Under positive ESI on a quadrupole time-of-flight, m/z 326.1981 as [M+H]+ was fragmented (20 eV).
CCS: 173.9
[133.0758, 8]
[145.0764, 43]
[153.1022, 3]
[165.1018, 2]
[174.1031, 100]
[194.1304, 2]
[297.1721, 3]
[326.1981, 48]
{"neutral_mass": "325.1903", "candidate_formulas": "C18H23N5O (+1.7 ppm), C12H25F2N5O3 (-5.3 ppm), C15H29F2NO2S (+6.5 ppm), C13H29FN3O3P (-6.9 ppm); 21 CHNOPSFCl formulas within 10 ppm", "formula": "C18H23N5O", "groups": "secondary amine; benzene ring; imidazole; pyrazole", "smiles": "Cn1nccc1C1OCCC1CNCc1nc2ccccc2n1C"}
